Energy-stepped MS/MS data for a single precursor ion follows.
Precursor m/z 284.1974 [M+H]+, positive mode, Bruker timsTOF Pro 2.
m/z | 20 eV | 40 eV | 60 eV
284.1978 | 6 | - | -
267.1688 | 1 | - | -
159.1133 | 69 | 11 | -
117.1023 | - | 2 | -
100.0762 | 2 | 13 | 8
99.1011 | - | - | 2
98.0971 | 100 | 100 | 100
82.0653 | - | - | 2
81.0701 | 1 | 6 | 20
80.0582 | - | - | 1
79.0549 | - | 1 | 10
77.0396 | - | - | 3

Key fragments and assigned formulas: 159.1133 C7H15N2O2+, 100.0762 C5H10NO+, 98.0971 C6H12N+, 81.0701 C6H9+, 79.0549 C6H7+. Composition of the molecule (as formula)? C14H25N3O3. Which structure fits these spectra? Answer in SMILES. CC(=O)NCC1CN(C(=O)C2(N)CCCCC2)CCO1. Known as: N-{[4-(1-aminocyclohexanecarbonyl)morpholin-2-yl]methyl}acetamide.
